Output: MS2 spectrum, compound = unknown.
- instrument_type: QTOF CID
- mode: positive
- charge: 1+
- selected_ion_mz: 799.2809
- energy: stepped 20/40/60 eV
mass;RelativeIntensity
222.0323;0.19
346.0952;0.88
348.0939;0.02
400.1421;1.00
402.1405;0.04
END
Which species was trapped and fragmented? [2M+H]+
Q: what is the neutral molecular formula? C21H22ClN3O3
Can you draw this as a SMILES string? O=C(NCc1ccnc(OCC2CC2)c1)c1cc(N2CCCC2=O)ccc1Cl
